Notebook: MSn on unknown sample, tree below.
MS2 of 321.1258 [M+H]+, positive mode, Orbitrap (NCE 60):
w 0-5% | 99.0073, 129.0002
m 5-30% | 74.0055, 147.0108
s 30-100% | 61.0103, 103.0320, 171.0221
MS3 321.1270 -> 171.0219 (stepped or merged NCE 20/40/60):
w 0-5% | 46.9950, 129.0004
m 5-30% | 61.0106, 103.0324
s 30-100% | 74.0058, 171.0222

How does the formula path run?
C16H21N2O3S+ -(C10H14O)-> C6H7N2O2S+
1. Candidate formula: C16H20N2O3S
2. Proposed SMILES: CCCOc1ccc(Cc2c(O)nc(SC)[nH]c2=O)cc1C
